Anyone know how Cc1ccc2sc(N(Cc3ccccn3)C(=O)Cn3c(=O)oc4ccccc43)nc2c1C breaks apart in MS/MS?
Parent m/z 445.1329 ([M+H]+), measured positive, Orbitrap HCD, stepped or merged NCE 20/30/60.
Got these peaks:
110.0598 4
148.0388 6 C8H6NO2+
152.0524 4
177.0478 5 C9H9N2S+
178.0558 12 C9H10N2S+
253.0794 17 C15H13N2S+
270.1061 100 C15H16N3S+
445.1332 20 C24H21N4O3S+
